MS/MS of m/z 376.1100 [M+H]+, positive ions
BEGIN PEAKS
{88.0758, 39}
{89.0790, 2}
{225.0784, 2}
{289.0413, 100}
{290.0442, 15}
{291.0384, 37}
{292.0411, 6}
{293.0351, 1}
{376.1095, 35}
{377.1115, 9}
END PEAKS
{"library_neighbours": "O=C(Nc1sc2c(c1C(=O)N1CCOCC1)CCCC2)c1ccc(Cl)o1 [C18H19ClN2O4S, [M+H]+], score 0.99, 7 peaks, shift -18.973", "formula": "C15H22ClN3O4S", "fragments": "289.0413 C11H14ClN2O3S+, 88.0758 C4H10NO+", "smiles": "CCN(CC)C(=O)c1ccc(NS(=O)(=O)N2CC(OC)C2)cc1Cl", "instrument": "Bruker timsTOF Pro 2", "collision_energy": "20 eV", "ccs": "189.5"}
